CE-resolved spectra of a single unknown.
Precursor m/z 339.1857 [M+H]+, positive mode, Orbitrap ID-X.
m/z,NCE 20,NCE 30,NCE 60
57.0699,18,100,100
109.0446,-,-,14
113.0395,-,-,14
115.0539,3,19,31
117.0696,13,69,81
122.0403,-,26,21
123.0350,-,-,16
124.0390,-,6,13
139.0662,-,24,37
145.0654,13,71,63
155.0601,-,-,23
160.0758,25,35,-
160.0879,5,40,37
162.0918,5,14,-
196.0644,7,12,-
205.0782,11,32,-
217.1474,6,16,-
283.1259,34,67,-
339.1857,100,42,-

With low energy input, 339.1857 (C21H24FN2O+) is the prominent product ion; with high energy input, 57.0699 (C4H9+) is.
Question: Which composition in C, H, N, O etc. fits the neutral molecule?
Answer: C21H23FN2O
Question: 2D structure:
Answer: CC(C)(C)c1ccc(C2CC2C(=O)NN=Cc2cccc(F)c2)cc1
